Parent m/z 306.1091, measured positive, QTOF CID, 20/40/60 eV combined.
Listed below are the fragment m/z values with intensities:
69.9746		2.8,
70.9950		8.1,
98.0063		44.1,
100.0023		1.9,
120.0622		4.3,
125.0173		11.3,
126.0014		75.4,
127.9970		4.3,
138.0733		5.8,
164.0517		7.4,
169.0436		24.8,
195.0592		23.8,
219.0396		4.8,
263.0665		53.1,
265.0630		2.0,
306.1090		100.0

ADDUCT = [M+H]+
PRECURSOR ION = C12H18F2N3O2S+
FORMULA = C12H17F2N3O2S
RDBE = 5
GROUPS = amide, alcohol, tertiary amine, piperazine
SMILES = Cc1cc(C(=O)N2CCN(CC(F)(F)CO)CC2)ns1
